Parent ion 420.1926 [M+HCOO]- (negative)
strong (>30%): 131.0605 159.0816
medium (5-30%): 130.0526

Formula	C23H25N3O2
Smiles	CCn1c(CCNC(=O)C2CC23CCOc2ccccc23)nc2ccccc21
Instrument	Bruker timsTOF Pro 2
Collision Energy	60 eV
Ccs	200.4
